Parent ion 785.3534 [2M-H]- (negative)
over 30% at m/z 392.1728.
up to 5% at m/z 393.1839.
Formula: C21H23N5O3
Fragments: 392.1728 C21H22N5O3-
Smiles: C1CC(C(=O)Nc2ccc3nnc(C(C)C)n3c2)N(C(=O)c2ccccc2O)C1
Instrument: Bruker timsTOF Pro 2
Collision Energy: 20 eV
Ccs: 271.1
